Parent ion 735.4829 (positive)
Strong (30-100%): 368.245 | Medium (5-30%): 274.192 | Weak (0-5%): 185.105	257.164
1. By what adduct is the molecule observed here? [2M+H]+
2. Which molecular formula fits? C21H29N5O
3. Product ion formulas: 368.245 C21H30N5O+; 274.192 C16H24N3O+; 257.164 C16H21N2O+
4. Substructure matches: tertiary amine, urea, benzene ring, piperidine, pyrrolidine, pyrazole
5. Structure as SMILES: CC(NC(=O)N1CCC2(CCN(Cc3ccccc3)CC2)C1)c1cn[nH]c1
6. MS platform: Bruker timsTOF Pro 2
7. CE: stepped 20/40/60 eV
8. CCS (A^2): 272.4
